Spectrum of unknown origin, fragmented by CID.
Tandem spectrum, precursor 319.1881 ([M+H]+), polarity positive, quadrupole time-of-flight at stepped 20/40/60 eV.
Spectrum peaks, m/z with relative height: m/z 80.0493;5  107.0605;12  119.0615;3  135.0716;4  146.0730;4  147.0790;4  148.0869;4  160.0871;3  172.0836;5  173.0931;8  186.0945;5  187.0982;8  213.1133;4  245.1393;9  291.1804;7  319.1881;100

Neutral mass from [M+H]+: 319.1881 - 1.0073 = 318.1808 Da.
Candidates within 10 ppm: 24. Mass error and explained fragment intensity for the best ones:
C15H22N6O2 +1.3 ppm, 90%
C12H23FN6O3 -2.3 ppm, 72%
C13H27N4O3P -3.9 ppm, 57%
C13H21F3N6 +8.9 ppm, 72%
C15H27FN2O2S +9.7 ppm, 63%
Scoring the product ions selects C15H22N6O2 (mass error +1.3 ppm, RDBE 8).
Top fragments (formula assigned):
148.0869 C8H10N3+, loss of C7H13N3O2
146.0730 C8H8N3+, loss of C7H15N3O2
119.0615 C7H7N2+, loss of C8H16N4O2
107.0605 C6H7N2+, loss of C9H16N4O2
80.0493 C5H6N+, loss of C10H17N5O2
The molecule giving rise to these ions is CCOCc1nc(C)cc(N2CC(OC)C(c3c[nH]nn3)C2)n1 (C15H22N6O2).
Note: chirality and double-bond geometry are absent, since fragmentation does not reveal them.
